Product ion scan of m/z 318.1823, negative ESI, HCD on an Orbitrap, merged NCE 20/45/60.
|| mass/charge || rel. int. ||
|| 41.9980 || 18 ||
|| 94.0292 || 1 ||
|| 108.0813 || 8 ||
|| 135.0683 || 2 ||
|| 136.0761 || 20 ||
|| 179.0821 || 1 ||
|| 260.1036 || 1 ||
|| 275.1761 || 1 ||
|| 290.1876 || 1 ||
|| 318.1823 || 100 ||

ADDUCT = [M-H]-
NEUTRAL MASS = 319.1896
CANDIDATE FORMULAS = C17H25N3O3 (0.0 ppm), C15H27F2N3S (+0.6 ppm), C11H26N7O2P (+3.2 ppm); 8 CHNOPSFCl formulas within 5 ppm
FORMULA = C17H25N3O3
FRAGMENTS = 136.0761 C8H10NO-, 108.0813 C7H10N-, 41.9980 CNO-
GROUPS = amide, lactam, pyridine, piperazine
SMILES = CC(C)CC1C(=O)NCCN1C(=O)c1cc(C(C)C)[nH]c(=O)c1
